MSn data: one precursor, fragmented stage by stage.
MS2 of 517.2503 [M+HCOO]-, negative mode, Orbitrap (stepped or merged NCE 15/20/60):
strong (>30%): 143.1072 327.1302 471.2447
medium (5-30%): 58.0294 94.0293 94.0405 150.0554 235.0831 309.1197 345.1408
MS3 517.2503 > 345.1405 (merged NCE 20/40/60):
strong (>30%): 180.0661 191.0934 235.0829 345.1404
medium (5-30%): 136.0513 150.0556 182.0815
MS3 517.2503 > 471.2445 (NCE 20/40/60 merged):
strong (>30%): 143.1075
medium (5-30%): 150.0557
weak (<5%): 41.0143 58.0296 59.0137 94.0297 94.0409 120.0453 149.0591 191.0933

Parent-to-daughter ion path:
C22H37N4O10- -(C9H16O3)-> C13H21N4O7-
C22H37N4O10- -(CH2O2)-> C21H35N4O8-
- Formula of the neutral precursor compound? C21H36N4O8
- State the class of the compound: Lipids and lipid-like molecules > Fatty Acyls > Fatty acid esters
- Can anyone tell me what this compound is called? Laninamivir octanoate
- Putative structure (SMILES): CCCCCCCC(=O)OCC(O)C(OC)C1OC(C(=O)O)=CC(N=C(N)N)C1NC(C)=O
